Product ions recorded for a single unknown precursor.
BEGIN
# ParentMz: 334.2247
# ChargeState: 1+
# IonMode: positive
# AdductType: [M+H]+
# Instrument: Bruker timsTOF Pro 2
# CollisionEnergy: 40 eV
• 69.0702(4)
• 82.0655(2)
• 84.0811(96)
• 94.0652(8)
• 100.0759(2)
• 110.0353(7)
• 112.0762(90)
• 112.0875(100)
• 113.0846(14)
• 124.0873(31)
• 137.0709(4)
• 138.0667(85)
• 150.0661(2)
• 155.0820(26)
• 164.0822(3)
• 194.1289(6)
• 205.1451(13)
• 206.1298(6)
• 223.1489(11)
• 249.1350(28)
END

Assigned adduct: [M+H]+. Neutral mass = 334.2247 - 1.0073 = 333.2174 Da.
Candidates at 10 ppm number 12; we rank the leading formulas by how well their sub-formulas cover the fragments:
C17H27N5O2 +2.8 ppm, 98%
C12H28ClN9 +5.4 ppm, 93%
C12H25F2N9 -8.0 ppm, 84%
C15H32N3O3P -2.1 ppm, 80%
C14H31N5O2S -7.3 ppm, 72%
C17H27N5O2 accounts for the largest share of fragment intensity and is selected (+2.8 ppm, RDBE 7).
The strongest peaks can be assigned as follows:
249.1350 C12H17N4O2+, loss of C5H11N
155.0820 C7H11N2O2+, loss of C10H17N3
138.0667 C6H8N3O+, loss of C11H20N2O
124.0873 C6H10N3+, loss of C11H18N2O2
112.0875 C5H10N3+, loss of C12H18N2O2
112.0762 C6H10NO+, loss of C11H18N4O
84.0811 C5H10N+, loss of C12H18N4O2; tetrahydropyridinium (piperidine type)
Substructures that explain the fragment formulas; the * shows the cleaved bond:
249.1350 *C(=O)N1CCCC(C(=O)Nc2cc(CC)n[nH]2)C1
138.0667 *C(=O)Nc1cc(CC)n[nH]1
112.0875 *Nc1cc(CC)n[nH]1
112.0762 *C(=O)NC1CCCC1
Output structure O=C(Nc1cc(CC)n[nH]1)C1CCCN(C(=O)NC2CCCC2)C1, formula C17H27N5O2.
